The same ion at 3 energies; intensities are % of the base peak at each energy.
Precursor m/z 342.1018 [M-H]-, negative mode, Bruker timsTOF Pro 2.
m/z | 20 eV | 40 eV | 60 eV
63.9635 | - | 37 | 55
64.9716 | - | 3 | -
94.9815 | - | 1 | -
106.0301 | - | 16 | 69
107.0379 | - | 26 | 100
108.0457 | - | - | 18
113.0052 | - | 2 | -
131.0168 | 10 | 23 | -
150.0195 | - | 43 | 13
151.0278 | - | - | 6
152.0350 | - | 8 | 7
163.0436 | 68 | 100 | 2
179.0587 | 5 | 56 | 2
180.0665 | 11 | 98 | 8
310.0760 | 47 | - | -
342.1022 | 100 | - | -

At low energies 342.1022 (C15H20NO6S-) dominates the spectrum; 107.0379 (C6H5NO-) does so at high energies.
Formula: C15H21NO6S
Smiles: CCOC(=O)c1ccc(NS(=O)(=O)CC2(OC)CCC2)c(O)c1
Name: ethyl 3-hydroxy-4-[(1-methoxycyclobutyl)methanesulfonamido]benzoate
